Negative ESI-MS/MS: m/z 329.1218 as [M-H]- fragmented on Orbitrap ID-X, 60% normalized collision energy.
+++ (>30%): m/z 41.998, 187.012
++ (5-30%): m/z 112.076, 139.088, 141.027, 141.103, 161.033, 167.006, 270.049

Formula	C14H17F3N4O2
Smiles	CC(C)C1C(=O)NCCN1C(=O)Nc1ccc(C(F)(F)F)nc1
